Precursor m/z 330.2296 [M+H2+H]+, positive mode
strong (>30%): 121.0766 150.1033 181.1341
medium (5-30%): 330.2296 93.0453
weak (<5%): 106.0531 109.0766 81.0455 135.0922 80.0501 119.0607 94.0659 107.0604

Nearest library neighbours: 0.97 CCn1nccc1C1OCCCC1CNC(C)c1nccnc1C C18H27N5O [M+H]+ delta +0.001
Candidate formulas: C18H25N5O (+2.3 ppm), C14H30FNO6 (+2.9 ppm), C12H30ClN5O3 (+9.0 ppm); 17 CHNOPSFCl formulas within 10 ppm
Deduce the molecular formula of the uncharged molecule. C18H25N5O
Assign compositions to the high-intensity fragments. 150.1033 C8H12N3+, 121.0766 C7H9N2+, 93.0453 C5H5N2+
Rings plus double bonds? 9
Can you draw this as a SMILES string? Cc1nccn1CCCNC(=O)NC1CCN(c2ccccc2)C1
Instrument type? Bruker timsTOF Pro 2
CE: 20/40/60 eV combined
CCS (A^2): 178.5
